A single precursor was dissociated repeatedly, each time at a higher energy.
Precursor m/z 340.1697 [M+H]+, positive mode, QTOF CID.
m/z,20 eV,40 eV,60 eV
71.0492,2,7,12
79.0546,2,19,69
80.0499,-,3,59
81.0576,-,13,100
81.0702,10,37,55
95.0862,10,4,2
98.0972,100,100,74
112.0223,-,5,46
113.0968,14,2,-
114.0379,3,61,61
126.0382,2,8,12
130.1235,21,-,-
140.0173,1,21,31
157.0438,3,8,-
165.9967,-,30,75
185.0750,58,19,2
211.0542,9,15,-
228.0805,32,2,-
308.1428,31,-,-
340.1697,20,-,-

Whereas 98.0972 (C6H12N+) is the most intense fragment under gentle conditions, 81.0576 (C5H7N+) prevails under harsh ones.
Question: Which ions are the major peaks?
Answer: 308.1428 C15H22N3O2S+; 228.0805 C9H14N3O2S+; 211.0542 C9H11N2O2S+; 185.0750 C8H13N2OS+; 165.9967 C7H4NO2S+; 140.0173 C6H6NOS+; 130.1235 C7H16NO+; 126.0382 C6H8NS+
Question: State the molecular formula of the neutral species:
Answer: C16H25N3O3S
Question: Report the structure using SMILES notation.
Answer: CCNC(=O)c1cc(NC(=O)NCC2(CCOC)CC2)c(C)s1
Question: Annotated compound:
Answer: N-ethyl-4-[({[1-(2-methoxyethyl)cyclopropyl]methyl}carbamoyl)amino]-5-methylthiophene-2-carboxamide
